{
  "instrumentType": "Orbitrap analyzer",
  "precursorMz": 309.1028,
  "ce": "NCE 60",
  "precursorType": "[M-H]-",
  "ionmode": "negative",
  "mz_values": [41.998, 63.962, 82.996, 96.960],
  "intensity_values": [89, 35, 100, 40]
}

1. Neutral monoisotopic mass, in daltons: 310.1100
2. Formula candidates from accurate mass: C13H18N4O3S (+0.4 ppm), C8H19ClN8OS (+3.1 ppm), C14H11FN8 (+3.2 ppm); 22 CHNOPSFCl formulas within 5 ppm
3. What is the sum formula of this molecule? C13H18N4O3S
4. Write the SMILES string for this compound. NC(=O)NC(=O)CCN1CCN(C(=O)c2ccsc2)CC1
